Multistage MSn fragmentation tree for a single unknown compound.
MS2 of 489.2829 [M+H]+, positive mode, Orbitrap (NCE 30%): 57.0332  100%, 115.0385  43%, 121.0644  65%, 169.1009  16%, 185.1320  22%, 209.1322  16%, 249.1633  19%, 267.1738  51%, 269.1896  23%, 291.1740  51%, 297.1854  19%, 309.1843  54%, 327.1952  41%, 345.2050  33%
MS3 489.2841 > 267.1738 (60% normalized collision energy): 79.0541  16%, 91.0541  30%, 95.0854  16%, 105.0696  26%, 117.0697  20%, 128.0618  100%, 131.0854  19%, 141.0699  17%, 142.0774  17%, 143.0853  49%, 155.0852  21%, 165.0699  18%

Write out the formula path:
C28H41O7+ -(C9H18O6)-> C19H23O+
Formula: C28H40O7
Class: Lipids and lipid-like molecules > Steroids and steroid derivatives > Pregnane steroids
Smiles: CCCC(=O)OC1(C(=O)COC(=O)CC)CCC2C3CCC4=CC(=O)CCC4(C)C3C(O)CC21C
Name: Hydrocortisone buteprate
